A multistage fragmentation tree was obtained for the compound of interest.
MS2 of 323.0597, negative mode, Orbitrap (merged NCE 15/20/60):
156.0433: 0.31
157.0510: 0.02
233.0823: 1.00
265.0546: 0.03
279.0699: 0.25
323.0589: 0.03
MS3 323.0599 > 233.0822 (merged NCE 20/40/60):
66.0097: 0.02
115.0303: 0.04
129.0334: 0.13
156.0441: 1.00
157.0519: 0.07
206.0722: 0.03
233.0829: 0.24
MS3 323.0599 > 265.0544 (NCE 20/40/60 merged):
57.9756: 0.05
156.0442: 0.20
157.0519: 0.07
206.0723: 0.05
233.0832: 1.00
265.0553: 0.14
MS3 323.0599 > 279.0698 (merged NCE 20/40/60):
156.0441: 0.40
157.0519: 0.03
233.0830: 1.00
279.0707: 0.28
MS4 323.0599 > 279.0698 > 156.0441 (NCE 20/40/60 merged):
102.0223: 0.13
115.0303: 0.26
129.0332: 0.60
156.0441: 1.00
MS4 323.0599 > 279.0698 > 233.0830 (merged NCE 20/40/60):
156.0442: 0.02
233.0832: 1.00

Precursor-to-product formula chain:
C16H11N4O2S- -(C2H2O2S)-> C14H9N4-
C16H11N4O2S- -(C2H2O2)-> C14H9N4S-
C16H11N4O2S- -(CO2)-> C15H11N4S- -(C7H7S)-> C8H4N4-
C16H11N4O2S- -(CO2)-> C15H11N4S- -(CH2S)-> C14H9N4-
Which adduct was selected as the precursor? [M-H]-
Molecular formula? C16H12N4O2S
Molecule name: [(9-Phenyl-9H-[1,2,4]triazolo[4,3-a]benzimidazol-3-yl)thio]acetic acid
Top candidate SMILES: O=C(O)CSc1nnc2n(-c3ccccc3)c3ccccc3n12
